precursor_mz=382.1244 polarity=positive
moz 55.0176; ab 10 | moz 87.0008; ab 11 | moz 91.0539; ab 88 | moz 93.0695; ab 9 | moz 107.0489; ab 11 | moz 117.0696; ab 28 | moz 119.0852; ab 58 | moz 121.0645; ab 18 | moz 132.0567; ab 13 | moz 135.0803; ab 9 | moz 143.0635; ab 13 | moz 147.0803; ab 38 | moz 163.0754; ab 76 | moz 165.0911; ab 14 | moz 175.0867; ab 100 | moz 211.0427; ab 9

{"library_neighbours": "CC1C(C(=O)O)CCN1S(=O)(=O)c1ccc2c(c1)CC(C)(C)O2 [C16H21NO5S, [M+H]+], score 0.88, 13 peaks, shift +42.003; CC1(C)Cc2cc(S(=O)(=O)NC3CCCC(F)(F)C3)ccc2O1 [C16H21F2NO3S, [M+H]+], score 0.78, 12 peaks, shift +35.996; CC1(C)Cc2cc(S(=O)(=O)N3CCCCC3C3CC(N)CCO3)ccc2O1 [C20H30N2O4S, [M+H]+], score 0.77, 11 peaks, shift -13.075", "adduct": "[M+H]+", "neutral_mass": "381.1181", "candidate_formulas": "C19H22Cl2FN3 (-0.9 ppm), C17H23N3O3S2 (-2.5 ppm), C17H20F5NOS (-3.8 ppm), C14H24ClF4NO2S (+4.9 ppm), C17H21ClFN5S (-5.0 ppm); 63 CHNOPSFCl formulas within 5 ppm", "formula": "C17H23N3O3S2", "fragments": "147.0803 C10H11O+, 119.0852 C9H11+, 91.0539 C7H7+", "diagnostic_ions": "91.0539 = benzyl/tropylium", "groups": "sulfonamide; benzene ring", "smiles": "CC1(C)Cc2cc(S(=O)(=O)NCc3nnc(C(C)(C)C)s3)ccc2O1", "instrument": "Orbitrap ID-X", "collision_energy": "60% (normalized)"}
